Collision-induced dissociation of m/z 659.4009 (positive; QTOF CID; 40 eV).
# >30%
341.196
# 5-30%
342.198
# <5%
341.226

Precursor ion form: [2M+Na]+
Suggest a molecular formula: C17H26N4O2
